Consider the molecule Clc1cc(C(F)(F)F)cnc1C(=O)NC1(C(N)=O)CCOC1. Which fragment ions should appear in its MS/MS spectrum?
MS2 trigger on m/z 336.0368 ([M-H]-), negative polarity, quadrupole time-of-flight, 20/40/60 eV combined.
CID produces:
- STRONG (>30%): 155.0471
- MEDIUM (5-30%): 156.0441, 168.0111, 228.0355
Ion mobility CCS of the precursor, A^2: 174.6
